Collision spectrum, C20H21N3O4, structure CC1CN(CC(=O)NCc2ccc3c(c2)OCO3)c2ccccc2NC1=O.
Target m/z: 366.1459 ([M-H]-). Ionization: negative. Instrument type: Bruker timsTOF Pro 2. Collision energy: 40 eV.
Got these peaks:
strong (>30%): 117.045 171.092
medium (5-30%): 83.049 91.017 96.045 129.047 145.042 157.078 169.079 214.074 215.081 218.083
weak (<5%): 120.044 121.030 143.061 148.038 197.070 246.123
Ion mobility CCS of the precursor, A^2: 188.0
